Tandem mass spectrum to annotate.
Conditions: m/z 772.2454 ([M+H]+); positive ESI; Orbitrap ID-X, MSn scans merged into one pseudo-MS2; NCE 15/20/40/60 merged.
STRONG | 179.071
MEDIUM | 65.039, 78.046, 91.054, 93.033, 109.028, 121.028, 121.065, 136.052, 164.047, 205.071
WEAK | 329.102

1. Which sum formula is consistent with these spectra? C37H41NO17
2. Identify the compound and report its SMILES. COc1cc(C)c(C(=O)Oc2cc(C)c(C(=O)Oc3cc(C)c(C(=O)NC(C)C(=O)O)c(O)c3)c(OC3OC(CO)C(O)C(O)C3OC(C)=O)c2)c(OC)c1
3. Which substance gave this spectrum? Amidepsine H
